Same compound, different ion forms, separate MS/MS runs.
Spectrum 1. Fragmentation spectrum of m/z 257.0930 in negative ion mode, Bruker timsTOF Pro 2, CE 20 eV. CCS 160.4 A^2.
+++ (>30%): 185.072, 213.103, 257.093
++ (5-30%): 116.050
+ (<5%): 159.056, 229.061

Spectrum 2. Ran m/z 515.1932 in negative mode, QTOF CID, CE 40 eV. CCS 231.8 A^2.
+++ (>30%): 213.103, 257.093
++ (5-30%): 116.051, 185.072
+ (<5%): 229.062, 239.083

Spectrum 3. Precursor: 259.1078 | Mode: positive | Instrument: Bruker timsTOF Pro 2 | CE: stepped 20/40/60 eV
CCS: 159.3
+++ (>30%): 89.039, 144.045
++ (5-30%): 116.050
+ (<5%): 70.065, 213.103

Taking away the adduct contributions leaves 258.1003 from 257.0930 as [M-H]-; 258.1002 from 515.1932 as [2M-H]-; 258.1005 from 259.1078 as [M+H]+.
1. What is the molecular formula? C14H14N2O3
2. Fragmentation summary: from the [2M-H]- precursor, 257.093 C14H13N2O3-; 213.103 C13H13N2O-; 185.072 C11H9N2O-; 116.051 C8H6N-
3. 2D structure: O=C(NC1(C(=O)O)CCC1)c1cc2ccccc2[nH]1
